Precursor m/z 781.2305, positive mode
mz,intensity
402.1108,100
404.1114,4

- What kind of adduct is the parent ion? [2M+Na]+
- So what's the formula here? C17H21N3O5S
- What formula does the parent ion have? C34H42N6NaO10S2+
- Double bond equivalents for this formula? 9
- Instrument: Bruker timsTOF Pro 2
- CE: 40 eV
- Collision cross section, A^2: 259.8
